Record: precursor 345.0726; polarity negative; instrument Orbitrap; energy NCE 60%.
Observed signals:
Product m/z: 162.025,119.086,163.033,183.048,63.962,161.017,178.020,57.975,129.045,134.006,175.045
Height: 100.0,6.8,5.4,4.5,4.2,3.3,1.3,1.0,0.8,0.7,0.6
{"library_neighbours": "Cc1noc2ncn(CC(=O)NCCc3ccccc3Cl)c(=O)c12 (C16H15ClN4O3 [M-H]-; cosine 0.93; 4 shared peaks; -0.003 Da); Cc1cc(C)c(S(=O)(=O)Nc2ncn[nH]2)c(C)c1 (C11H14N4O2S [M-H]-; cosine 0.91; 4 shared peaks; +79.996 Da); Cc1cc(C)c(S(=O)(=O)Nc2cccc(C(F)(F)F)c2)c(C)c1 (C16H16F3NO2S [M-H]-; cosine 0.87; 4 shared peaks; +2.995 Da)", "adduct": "[M-H]-", "neutral_mass": "346.0810", "candidate_formulas": "C10H21ClFN4O2PS (+1.0 ppm), C17H18N2O2S2 (-3.2 ppm), C13H14N8S2 (+4.6 ppm); 54 CHNOPSFCl formulas within 5 ppm", "formula": "C17H18N2O2S2", "precursor_ion": "C17H17N2O2S2-", "fragments": "183.048 C9H11O2S-, 163.033 C8H7N2S-, 162.025 C8H6N2S-, 161.017 C8H5N2S-, 119.086 C9H11-, 63.962 O2S-", "smiles": "Cc1cc(C)c(S(=O)(=O)Nc2nc3c(C)cccc3s2)c(C)c1"}
